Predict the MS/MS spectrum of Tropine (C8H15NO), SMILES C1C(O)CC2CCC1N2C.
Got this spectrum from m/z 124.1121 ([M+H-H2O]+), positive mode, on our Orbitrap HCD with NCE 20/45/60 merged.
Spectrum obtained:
strong (>30%): 124.112 [C8H14N+] 46.065 96.081 [C6H10N+] 42.034 [C2H4N+]
medium (5-30%): 67.054 [C5H7+] 68.049 [C4H6N+]
